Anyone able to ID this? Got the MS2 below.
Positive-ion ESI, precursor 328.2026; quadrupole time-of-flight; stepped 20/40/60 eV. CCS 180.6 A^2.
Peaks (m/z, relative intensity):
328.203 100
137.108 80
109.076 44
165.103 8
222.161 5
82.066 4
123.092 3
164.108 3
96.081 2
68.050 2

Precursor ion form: [M+H]+
Candidate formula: C19H25N3O2
Tentative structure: c1(CC(=O)N2Cc3ccccc3OCC2C)c(C)nn(CC)c1C
